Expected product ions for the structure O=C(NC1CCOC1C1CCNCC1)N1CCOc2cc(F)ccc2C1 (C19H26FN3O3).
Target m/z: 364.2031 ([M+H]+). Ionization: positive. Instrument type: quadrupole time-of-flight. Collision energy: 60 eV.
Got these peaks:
70.0289 7 C3H4NO+
77.0390 15 C6H5+
79.0545 12 C6H7+
80.0500 7 C5H6N+
81.0707 9 C6H9+
82.0660 24 C5H8N+
84.0815 8 C5H10N+
91.0552 10
95.0724 10 C6H9N+
97.0452 22 C6H6F+
103.0549 6
108.0817 11
109.0451 11 C7H6F+
110.0966 60 C7H12N+
123.0607 100 C8H8F+
125.0401 71 C7H6FO+
151.0557 46 C9H8FO+
154.1238 13 C9H16NO+
194.0620 10 C10H9FNO2+
197.1289 37 C10H17N2O2+
CCS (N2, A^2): 180.2
